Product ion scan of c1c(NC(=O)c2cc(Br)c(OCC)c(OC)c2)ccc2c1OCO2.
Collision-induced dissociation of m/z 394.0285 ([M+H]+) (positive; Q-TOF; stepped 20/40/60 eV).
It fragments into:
**High** 228.950 [C8H6BrO3+]; 394.029 [C17H17BrNO5+]
**Mid** 79.018 [C5H3O+]; 94.041 [C6H6O+]; 124.052; 136.040 [C7H6NO2+]; 152.084 [C9H12O2+]; 172.960 [C6H6BrO+]; 185.932; 187.947; 200.956 [C7H6BrO2+]; 202.971 [C7H8BrO2+]; 256.981 [C10H10BrO3+]
